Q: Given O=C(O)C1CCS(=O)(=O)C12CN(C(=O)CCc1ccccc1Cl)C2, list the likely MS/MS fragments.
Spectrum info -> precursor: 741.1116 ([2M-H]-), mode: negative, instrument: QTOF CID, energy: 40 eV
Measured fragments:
strong (>30%): 326.063 [C15H17ClNO3S-] 370.052 [C16H17ClNO5S-]
medium (5-30%): 260.085 [C15H15ClNO-] 262.101 [C15H17ClNO-] 304.075 [C16H15ClNO3-] 306.090 [C16H17ClNO3-]
weak (<5%): 160.044 [C6H10NO2S-] 276.080 [C15H15ClNO2-]
Ion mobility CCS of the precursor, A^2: 253.9
